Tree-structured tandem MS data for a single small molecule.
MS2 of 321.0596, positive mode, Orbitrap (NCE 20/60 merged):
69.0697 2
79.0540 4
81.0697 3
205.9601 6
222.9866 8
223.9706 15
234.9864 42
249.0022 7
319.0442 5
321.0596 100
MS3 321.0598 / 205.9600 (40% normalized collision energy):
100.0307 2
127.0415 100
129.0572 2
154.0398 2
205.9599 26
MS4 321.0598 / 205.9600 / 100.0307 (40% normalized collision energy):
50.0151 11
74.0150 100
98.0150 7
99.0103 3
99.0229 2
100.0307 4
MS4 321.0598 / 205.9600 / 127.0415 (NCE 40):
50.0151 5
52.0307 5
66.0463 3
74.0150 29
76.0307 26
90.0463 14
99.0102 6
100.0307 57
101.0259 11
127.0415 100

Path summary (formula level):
C15H18BrN2O+, minus C6H13NO gives C9H5BrN+, minus Br gives C9H5N+
Question: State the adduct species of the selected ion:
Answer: [M+H]+
Question: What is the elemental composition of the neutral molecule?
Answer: C15H17BrN2O
Question: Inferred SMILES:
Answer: OCC1CCN(c2ccc3ccc(Br)cc3n2)CC1
